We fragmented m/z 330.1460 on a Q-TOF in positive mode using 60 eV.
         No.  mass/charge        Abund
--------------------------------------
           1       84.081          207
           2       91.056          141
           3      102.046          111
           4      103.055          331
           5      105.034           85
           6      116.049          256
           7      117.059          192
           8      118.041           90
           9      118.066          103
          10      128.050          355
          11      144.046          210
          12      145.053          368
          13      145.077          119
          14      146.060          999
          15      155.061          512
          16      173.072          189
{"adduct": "[M+H]+", "neutral_mass": "329.1376", "formula": "C17H19N3O4", "fragments": "173.072 C10H9N2O+, 155.061 C10H7N2+, 145.077 C9H9N2+, 144.046 C9H6NO+, 105.034 C7H5O+, 84.081 C5H10N+", "groups": "carboxylic acid; amide; benzene ring; pyrrolidine", "smiles": "Cn1nc(CC(=O)N2CCC(C)(C(=O)O)C2)c2ccccc2c1=O"}
